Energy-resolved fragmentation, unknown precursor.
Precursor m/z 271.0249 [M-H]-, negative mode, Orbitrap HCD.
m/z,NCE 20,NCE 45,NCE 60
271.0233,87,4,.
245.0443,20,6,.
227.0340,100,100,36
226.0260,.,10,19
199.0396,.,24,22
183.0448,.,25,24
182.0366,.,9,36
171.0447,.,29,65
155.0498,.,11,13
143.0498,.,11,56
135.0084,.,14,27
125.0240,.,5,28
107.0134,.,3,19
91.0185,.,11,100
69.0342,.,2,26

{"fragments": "227.0340 C13H7O4-, 226.0260 C13H6O4-, 199.0396 C12H7O3-, 183.0448 C12H7O2-, 182.0366 C12H6O2-", "formula": "C14H8O6", "class": "1-benzopyrans", "smiles": "c12c(O)cc(C(=O)O)cc1oc1ccc(O)cc1c2=O"}
